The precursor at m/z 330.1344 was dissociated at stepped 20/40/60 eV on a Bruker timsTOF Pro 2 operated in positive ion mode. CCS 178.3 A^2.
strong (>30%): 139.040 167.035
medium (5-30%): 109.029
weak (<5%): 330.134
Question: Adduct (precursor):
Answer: [M+H]+
Question: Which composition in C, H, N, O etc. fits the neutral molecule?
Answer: C18H19NO5
Question: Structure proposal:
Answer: COC1(c2ccccc2)CN(C(=O)COc2c(C)occc2=O)C1
